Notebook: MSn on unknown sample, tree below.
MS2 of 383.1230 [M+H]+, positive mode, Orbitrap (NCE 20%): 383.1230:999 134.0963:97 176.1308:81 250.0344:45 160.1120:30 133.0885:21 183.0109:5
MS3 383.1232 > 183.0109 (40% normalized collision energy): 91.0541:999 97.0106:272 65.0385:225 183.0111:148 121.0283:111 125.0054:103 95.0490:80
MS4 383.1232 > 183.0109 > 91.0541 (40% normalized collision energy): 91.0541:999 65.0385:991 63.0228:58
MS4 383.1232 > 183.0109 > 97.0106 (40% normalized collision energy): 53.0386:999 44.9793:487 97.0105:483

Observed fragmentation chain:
C18H21F2N2O3S+ -(C10H14F2N2)-> C8H7O3S+ -(CO3S)-> C7H7+
C18H21F2N2O3S+ -(C10H14F2N2)-> C8H7O3S+ -(C3H2O3)-> C5H5S+
formula	C18H20F2N2O3S
smiles	CN1CCN(S(=O)(=O)c2ccccc2OC(F)F)C(c2ccccc2)C1
